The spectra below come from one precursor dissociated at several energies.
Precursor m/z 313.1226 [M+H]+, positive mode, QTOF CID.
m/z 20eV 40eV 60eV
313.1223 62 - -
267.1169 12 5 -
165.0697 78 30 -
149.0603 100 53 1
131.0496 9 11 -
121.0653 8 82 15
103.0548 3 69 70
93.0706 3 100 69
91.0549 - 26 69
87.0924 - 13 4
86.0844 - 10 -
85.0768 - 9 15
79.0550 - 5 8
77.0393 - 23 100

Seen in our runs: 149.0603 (C9H9O2+) tops the low-energy scan, 77.0393 (C6H5+) tops the high-energy scan.
Formula: C14H20N2O4S
Smiles: Cc1ccccc1C(C(=O)O)N1CCN(S(C)(=O)=O)CC1
